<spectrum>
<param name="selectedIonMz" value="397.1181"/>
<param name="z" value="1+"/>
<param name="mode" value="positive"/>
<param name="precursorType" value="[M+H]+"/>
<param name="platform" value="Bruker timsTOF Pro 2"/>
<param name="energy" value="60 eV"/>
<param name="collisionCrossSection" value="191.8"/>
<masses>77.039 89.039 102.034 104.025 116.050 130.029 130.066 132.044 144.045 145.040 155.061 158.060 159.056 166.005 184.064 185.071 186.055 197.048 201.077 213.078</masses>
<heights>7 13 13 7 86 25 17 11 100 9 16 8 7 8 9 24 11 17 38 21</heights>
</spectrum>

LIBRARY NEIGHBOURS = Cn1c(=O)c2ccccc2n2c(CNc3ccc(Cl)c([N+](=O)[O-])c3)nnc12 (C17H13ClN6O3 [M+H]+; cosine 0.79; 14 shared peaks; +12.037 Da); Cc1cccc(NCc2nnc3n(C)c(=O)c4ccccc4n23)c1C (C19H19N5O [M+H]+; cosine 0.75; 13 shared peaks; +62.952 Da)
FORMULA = C19H17ClN6O2
FRAGMENTS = 201.077 C10H9N4O+; 144.045 C9H6NO+; 116.050 C8H6N+
SMILES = CNC(=O)c1ccc(NCc2nnc3n(C)c(=O)c4ccccc4n23)cc1Cl
NAME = 2-chloro-N-methyl-4-[({4-methyl-5-oxo-4H,5H-[1,2,4]triazolo[4,3-a]quinazolin-1-yl}methyl)amino]benzamide
